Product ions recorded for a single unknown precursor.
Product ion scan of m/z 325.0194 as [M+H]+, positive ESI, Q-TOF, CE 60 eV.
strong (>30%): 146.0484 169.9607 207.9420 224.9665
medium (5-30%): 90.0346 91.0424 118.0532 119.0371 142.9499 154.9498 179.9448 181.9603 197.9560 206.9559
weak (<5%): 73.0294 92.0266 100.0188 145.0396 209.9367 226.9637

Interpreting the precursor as [M+H]+ gives M = 325.0194 - 1.0073, i.e. 324.0121 Da.
Allowing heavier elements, C13H13BrN2O3 fits at +3.6 ppm (RDBE 8).
Fragment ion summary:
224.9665 C8H6BrN2O+, loss of C5H8O2
207.9420 C8H3BrNO+, loss of C5H11NO2
206.9559 C8H4BrN2+, loss of C5H10O3
146.0484 C8H6N2O+, loss of C5H8BrO2
145.0396 C8H5N2O+, loss of C5H9BrO2
118.0532 C7H6N2+, loss of C6H8BrO3
73.0294 C3H5O2+, loss of C10H9BrN2O
Putative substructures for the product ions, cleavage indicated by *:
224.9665 *n1cnc2cc(Br)ccc2c1=O
146.0484 *c1ccc2c(=O)n(*)cnc2c1
145.0396 *c1ccc2c(=O)n(*)cnc2c1
73.0294 *C(=O)OCC
Our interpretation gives ethyl 3-(7-bromo-4-oxo-3,4-dihydroquinazolin-3-yl)propanoate (C13H13BrN2O3): n1cn(CCC(=O)OCC)c(=O)c2ccc(Br)cc12
